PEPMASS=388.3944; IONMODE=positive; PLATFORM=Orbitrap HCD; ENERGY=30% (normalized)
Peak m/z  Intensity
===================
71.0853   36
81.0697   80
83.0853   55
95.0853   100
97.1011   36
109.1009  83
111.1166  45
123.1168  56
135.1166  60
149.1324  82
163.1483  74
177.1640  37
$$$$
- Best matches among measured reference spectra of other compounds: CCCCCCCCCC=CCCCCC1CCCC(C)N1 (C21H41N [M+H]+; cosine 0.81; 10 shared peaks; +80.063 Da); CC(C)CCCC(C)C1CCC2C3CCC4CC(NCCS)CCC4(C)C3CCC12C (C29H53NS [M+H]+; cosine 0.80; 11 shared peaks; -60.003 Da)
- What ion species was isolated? [M+H]+
- Possible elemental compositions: C24H50FNO (-1.3 ppm), C27H49N (+1.6 ppm)
- Top-ranked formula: C27H49N
- Single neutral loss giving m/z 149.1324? C16H33N
- How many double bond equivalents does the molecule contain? 4
- Proposed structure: CC(C)CCCC(C)C1CCC2C3CCC4CC(N)CCC4(C)C3CCC12C
